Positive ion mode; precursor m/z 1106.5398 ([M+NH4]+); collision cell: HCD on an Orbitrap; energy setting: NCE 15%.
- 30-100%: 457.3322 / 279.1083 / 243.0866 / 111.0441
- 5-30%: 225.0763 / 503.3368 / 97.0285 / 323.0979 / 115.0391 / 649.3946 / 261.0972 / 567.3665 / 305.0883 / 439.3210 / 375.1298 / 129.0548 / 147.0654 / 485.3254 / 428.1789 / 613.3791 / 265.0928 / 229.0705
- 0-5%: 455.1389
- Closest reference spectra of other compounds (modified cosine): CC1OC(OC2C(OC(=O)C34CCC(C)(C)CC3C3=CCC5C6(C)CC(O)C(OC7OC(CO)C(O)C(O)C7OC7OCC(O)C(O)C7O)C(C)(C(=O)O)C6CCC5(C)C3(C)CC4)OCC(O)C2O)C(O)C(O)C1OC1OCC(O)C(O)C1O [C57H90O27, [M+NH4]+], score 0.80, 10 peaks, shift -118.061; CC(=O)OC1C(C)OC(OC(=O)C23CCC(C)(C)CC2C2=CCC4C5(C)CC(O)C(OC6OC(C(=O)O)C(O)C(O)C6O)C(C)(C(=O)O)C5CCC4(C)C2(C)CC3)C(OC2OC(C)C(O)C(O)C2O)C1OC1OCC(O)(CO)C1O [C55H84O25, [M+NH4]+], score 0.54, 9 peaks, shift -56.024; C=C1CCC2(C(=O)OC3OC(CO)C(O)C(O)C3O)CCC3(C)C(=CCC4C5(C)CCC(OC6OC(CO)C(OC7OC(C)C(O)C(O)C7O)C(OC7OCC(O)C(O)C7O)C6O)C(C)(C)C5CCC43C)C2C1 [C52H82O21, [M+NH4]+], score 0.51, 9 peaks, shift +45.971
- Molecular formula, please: C52H80O24
- Major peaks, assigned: 649.3946 C36H57O10+, 323.0979 C12H19O10+, 305.0883 C12H17O9+, 279.1083 C11H19O8+, 261.0972 C11H17O7+, 243.0866 C11H15O6+, 115.0391 C5H7O3+, 97.0285 C5H5O2+
- How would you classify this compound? Lipids and lipid-like molecules > Prenol lipids > Terpene glycosides
- Assign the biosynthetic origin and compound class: Terpenoids / Triterpenoids / Oleanane triterpenoids
- Exam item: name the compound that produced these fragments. 3-GluA-28-Xyl(1-4)Rha(1-2)Ara Medicagenic acid (NMR)
- SMILES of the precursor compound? C1CC2(C)C(CC=C3C4CC(C)(C)CCC4(C(=O)OC4OCC(O)C(O)C4OC4OC(C)C(OC5OCC(O)C(O)C5O)C(O)C4O)CCC32C)C2(C)CC(O)C(OC3OC(C(=O)O)C(O)C(O)C3O)C(C)(C(=O)O)C12
